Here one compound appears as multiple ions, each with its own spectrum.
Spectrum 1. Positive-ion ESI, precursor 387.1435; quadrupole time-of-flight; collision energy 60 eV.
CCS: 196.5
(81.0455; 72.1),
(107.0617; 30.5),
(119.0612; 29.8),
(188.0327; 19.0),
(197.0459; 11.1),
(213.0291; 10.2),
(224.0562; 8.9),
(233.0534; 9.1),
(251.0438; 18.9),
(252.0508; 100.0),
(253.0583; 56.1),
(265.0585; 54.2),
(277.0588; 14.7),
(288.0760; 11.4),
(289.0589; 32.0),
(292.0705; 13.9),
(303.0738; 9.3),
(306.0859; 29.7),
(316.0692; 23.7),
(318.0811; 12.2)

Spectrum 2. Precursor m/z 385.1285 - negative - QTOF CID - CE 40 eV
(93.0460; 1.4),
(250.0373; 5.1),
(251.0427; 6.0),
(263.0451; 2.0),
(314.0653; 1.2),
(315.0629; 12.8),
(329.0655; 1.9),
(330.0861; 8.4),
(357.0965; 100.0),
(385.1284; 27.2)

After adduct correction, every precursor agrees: 386.1362 from 387.1435 as [M+H]+, 386.1358 from 385.1285 as [M-H]-.
FORMULA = C20H17F3N4O
FRAGMENTS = from the [M-H]- precursor, 357.0965 C18H12F3N4O-, 330.0861 C17H11F3N3O-, 315.0629 C16H8F3N3O-
SMILES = n1(C2CCC2)nccc1C=C1CCn2c1nc1cc(C(F)(F)F)ccc1c2=O
